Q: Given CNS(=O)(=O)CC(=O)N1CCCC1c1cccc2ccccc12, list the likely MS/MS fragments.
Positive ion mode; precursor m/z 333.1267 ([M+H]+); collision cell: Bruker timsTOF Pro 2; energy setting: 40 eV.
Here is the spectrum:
**high, >30%** 70.066 [C4H8N+]; 165.071 [C13H9+]; 166.078 [C13H10+]; 181.102 [C14H13+]
**mid, 5-30%** 141.071 [C11H9+]; 153.071 [C12H9+]; 179.086 [C14H11+]; 222.127 [C16H16N+]
CCS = 172.3
